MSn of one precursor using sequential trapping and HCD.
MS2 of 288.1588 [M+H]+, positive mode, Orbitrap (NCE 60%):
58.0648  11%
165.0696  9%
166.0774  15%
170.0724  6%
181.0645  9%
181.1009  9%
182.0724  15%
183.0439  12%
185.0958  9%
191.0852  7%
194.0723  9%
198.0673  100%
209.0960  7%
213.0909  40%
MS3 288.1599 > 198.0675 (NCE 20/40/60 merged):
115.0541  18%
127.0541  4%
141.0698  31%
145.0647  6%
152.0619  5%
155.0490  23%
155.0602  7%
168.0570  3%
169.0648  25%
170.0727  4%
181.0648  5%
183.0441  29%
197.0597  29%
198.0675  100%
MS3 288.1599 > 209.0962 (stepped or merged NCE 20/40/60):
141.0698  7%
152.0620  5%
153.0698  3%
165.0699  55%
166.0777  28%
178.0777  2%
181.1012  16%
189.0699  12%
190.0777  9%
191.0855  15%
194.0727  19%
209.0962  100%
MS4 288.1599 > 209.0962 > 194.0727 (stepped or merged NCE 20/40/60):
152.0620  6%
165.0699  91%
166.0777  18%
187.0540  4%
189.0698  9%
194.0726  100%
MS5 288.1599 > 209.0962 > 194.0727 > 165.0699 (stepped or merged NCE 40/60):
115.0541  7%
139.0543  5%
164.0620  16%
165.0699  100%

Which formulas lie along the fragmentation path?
C17H22NO3+ -(C4H12NO)-> C13H10O2+
C17H22NO3+ -(C2H9NO2)-> C15H13O+ -(CH3)-> C14H10O+ -(CHO)-> C13H9+
FORMULA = C17H21NO3
CLASS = Amaryllidaceae alkaloids / Galanthamine-type amaryllidaceae alkaloids
NP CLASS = Alkaloids / Tyrosine alkaloids / Amarylidaceae alkaloids
SMILES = COc1ccc2c3c1OC1CC(O)C=CC31CCN(C)C2
NAME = Epigalantamine
MAIN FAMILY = Amaryllidaceae
